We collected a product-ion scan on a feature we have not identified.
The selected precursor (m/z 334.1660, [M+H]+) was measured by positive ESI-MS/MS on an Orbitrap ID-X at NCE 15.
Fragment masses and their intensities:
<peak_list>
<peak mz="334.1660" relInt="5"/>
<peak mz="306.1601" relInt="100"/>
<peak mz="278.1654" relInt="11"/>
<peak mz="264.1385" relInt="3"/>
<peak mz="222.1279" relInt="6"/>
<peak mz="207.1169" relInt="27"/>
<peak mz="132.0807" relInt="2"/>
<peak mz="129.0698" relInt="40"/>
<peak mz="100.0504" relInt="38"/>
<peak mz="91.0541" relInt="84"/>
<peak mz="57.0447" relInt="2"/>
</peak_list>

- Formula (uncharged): C19H19N5O
- Annotated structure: O=C(Cn1cnnn1)N1CCc2ccccc2C1Cc1ccccc1
